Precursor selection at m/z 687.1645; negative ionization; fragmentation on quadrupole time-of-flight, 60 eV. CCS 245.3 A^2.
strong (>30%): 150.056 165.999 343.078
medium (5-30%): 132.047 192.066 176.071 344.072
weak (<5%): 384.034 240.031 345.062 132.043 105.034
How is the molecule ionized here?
[2M-H]-
From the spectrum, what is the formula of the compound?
C14H20N2O4S2
Peak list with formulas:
176.071 C10H10NO2-; 150.056 C8H8NO2-; 132.047 C8H6NO-
Structure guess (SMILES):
Cc1ccc(C(=O)NCCS(=O)(=O)N2CCSCC2)c(O)c1
State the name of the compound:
2-hydroxy-4-methyl-N-[2-(thiomorpholine-4-sulfonyl)ethyl]benzamide
